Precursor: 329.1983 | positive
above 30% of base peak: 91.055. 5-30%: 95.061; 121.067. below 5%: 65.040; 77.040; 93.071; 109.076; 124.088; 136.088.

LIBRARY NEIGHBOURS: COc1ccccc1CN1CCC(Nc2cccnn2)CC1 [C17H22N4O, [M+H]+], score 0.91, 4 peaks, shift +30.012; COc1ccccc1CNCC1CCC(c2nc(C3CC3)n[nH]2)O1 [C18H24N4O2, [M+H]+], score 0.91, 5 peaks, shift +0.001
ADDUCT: [M+H]+
FORMULA: C18H24N4O2
FRAGMENTS: 121.067 C8H9O+, 109.076 C6H9N2+, 95.061 C5H7N2+, 93.071 C7H9+, 91.055 C7H7+
SMILES: C1NCC(c2cnn(C)c2)C1C(=O)N(C)Cc1ccccc1OC
INSTRUMENT: Bruker timsTOF Pro 2
COLLISION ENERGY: 60 eV
CCS: 179.0
